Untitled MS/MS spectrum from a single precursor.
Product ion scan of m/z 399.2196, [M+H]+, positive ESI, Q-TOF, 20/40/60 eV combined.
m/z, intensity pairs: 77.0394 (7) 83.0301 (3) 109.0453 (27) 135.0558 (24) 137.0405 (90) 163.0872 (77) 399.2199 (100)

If [M+H]+ is correct, the neutral compound is 399.2196 - 1.0073 = 398.2123 Da.
Formula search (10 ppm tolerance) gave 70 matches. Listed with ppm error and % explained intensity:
C15H27FN10S -0.4 ppm, 100%
C22H27FN4O2 +1.3 ppm, 100%
C19H28F2N4O3 -1.6 ppm, 100%
C17H28ClFN8 +3.5 ppm, 100%
C15H24F2N10O +5.2 ppm, 100%
C15H27FN10S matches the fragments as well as C22H27FN4O2; still, the formula is C22H27FN4O2 (+1.3 ppm, RDBE 11).
Taking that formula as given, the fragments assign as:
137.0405 C8H6FO+, loss of C14H22N4O
135.0558 C7H7N2O+, loss of C15H21FN2O
109.0453 C7H6F+, loss of C15H22N4O2; fluorobenzyl
Bond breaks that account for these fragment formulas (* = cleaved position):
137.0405 *C(=O)c1ccc(F)cc1C
135.0558 *C(=O)c1cc(C2CC2)n(*)n1
109.0453 *c1ccc(F)cc1C
Final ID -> CCn1nc(C(=O)N2CCC(N(C)C(=O)c3ccc(F)cc3C)C2)cc1C1CC1 | C22H27FN4O2
Positional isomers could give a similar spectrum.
